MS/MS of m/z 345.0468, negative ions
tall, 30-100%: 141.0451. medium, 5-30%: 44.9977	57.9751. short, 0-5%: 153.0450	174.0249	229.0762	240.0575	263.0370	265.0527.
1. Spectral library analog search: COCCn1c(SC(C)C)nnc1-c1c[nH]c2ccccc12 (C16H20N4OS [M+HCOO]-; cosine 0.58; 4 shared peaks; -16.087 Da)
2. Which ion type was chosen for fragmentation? [M+HCOO]-
3. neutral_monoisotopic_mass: 300.0488
4. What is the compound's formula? C16H13ClN2S
5. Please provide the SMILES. NC(=S)c1cn(Cc2ccc(Cl)cc2)c2ccccc12
6. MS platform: Orbitrap ID-X
7. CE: 60% (normalized)
